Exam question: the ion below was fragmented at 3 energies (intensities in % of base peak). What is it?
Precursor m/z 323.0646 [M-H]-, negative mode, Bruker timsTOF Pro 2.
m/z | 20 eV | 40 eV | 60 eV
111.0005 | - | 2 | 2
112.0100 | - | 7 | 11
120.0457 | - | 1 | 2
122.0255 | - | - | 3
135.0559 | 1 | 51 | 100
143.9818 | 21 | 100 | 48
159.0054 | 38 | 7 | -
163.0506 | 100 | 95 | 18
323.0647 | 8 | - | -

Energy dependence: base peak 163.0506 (C8H7N2O2-) at low CE -> 135.0559 (C7H7N2O-) at high CE.
Question: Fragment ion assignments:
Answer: 163.0506 C8H7N2O2-, 159.0054 C5H7N2S2-, 143.9818 C4H4N2S2-, 135.0559 C7H7N2O-, 112.0100 C4H4N2S-
Question: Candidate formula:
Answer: C13H16N4O2S2
Question: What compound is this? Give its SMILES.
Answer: Cc1nc(NC(=O)Cc2c(C)nc(C)[nH]c2=O)sc1SC
